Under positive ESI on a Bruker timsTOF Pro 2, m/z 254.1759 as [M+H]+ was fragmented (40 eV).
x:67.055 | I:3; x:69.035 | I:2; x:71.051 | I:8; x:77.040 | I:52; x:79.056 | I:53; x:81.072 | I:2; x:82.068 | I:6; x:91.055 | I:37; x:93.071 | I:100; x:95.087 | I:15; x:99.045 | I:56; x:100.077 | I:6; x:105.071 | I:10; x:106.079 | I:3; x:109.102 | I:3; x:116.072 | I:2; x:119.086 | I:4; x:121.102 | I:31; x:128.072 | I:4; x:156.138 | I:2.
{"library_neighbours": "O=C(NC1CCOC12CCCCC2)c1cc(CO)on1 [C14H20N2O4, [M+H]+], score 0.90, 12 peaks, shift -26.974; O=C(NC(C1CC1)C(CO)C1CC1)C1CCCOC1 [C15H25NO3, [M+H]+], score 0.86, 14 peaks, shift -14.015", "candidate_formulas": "C14H23NO3 (+3.3 ppm), C12H25F2NS (+4.1 ppm), C12H20FN5 (-6.5 ppm); 8 CHNOPSFCl formulas within 10 ppm", "formula": "C14H23NO3", "precursor_ion": "C14H24NO3+", "smiles": "O=C(C1CCOC1)N1CCC12CCC(CO)CC2"}
